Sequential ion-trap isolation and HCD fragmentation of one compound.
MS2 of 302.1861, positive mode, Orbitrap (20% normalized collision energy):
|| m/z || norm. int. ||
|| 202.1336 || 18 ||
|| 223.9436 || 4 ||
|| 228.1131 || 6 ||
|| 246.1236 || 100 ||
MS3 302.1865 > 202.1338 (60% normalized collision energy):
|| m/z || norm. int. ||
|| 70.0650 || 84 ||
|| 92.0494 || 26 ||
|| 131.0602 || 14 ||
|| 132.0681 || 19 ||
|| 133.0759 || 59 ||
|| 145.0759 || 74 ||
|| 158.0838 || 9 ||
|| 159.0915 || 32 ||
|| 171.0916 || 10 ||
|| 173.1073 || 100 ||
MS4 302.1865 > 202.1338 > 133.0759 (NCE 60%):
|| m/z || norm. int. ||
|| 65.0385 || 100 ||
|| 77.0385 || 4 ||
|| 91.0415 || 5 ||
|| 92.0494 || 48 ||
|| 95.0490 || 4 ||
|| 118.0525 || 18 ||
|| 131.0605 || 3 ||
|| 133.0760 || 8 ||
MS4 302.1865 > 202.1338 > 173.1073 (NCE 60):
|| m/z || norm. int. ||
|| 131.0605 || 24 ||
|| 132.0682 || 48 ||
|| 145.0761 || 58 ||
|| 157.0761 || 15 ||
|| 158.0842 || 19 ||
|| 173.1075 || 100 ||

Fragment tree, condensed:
C17H24N3O2+ -(C5H8O2)-> C12H16N3+ -(C4H7N)-> C8H9N2+
C17H24N3O2+ -(C5H8O2)-> C12H16N3+ -(CH3N)-> C11H13N2+
Question: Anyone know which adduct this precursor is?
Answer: [M+H]+
Question: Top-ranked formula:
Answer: C17H23N3O2
Question: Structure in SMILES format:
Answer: CC(C)(C)OC(=O)N1CCC(c2nc3ccccc3n2C)C1
Question: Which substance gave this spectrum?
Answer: tert-butyl 3-(1-methyl-1H-1,3-benzodiazol-2-yl)pyrrolidine-1-carboxylate
